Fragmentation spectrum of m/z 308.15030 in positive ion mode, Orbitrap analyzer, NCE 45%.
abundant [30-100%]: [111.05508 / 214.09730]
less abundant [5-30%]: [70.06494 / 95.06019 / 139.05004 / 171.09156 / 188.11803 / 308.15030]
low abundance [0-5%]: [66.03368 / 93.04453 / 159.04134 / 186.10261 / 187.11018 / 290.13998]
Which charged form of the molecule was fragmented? [M+H]+
Possible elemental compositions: C17H17N5O (-0.9 ppm), C9H21N7O3S (+1.2 ppm), C9H19ClFN9 (-1.9 ppm), C14H26FNOS2 (-3.1 ppm); 12 CHNOPSFCl formulas within 5 ppm
Top-ranked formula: C17H17N5O
Write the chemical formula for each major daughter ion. 214.09730 C12H12N3O+, 188.11803 C11H14N3+, 171.09156 C11H11N2+, 95.06019 C5H7N2+
Predicted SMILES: Cc1cnc(C(=O)Nc2cccc(-c3nc(C)c(C)[nH]3)c2)cn1
